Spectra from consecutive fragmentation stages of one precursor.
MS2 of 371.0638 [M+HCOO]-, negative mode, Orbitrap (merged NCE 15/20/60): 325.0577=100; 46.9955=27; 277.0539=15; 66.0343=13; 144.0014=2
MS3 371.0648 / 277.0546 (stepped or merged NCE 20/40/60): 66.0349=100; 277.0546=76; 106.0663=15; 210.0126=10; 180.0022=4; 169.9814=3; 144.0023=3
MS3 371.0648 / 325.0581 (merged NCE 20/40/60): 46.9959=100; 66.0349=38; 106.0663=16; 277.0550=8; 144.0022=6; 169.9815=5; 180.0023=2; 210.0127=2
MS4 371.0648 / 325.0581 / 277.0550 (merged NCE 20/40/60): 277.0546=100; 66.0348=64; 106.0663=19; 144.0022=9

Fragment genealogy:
C16H17ClFN2O3S-, minus C2H6O2S gives C14H11ClFN2O-
C16H17ClFN2O3S-, minus CH2O2 gives C15H15ClFN2OS-, minus CH4S gives C14H11ClFN2O-
Formula: C15H16ClFN2OS
Smiles: C(=O)(Nc1ccc(F)c(Cl)c1)C(CCSC)n1cccc1
